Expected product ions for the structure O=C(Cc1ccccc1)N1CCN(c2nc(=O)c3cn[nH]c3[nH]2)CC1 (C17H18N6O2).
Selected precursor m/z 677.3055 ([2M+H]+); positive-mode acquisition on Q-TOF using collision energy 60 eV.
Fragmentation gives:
{221.115, 1000} <C9H13N6O+>
{339.157, 371} <C17H19N6O2+>
{178.073, 174} <C7H8N5O+>
{91.055, 57} <C7H7+>
